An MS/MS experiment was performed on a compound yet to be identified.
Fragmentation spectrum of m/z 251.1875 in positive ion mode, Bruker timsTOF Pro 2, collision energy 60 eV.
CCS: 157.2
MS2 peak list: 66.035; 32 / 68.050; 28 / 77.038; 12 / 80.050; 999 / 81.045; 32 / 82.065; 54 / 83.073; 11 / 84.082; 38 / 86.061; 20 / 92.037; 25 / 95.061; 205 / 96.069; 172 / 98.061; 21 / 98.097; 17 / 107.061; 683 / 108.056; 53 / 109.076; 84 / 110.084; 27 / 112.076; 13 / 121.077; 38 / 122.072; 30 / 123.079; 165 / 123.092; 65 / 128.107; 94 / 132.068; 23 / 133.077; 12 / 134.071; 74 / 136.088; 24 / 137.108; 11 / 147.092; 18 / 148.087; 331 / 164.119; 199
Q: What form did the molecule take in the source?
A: [M+H]+
Q: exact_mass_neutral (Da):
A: 250.1794
Q: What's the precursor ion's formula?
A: C13H23N4O+
Q: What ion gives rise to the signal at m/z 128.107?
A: C7H14NO+
Q: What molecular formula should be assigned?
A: C13H22N4O
Q: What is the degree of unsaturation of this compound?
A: 5
Q: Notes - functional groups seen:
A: tertiary amine, aniline nitrogen, morpholine
Q: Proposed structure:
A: Cc1cnc(C)c(NC(C)CN2CCOCC2)n1
Q: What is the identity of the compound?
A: 3,6-dimethyl-N-[1-(morpholin-4-yl)propan-2-yl]pyrazin-2-amine
